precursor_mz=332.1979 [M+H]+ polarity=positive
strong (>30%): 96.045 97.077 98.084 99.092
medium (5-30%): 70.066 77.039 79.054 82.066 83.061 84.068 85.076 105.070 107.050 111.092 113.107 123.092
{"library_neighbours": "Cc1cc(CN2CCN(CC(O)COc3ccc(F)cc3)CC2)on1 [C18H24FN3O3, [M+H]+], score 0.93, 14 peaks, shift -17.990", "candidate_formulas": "C16H30NO4P (-1.9 ppm), C18H25N3O3 (+3.1 ppm), C11H22FN9O2 (+7.8 ppm); 24 CHNOPSFCl formulas within 10 ppm", "formula": "C18H25N3O3", "fragments": "105.070 C8H9+; 99.092 C5H11N2+; 98.084 C5H10N2+; 97.077 C5H9N2+; 96.045 C5H6NO+; 83.061 C4H7N2+; 77.039 C6H5+; 70.066 C4H8N+", "smiles": "Cc1cc(CN2CCN(CC(O)COc3ccccc3)CC2)on1", "instrument": "Bruker timsTOF Pro 2", "collision_energy": "60 eV", "ccs": "177.7"}
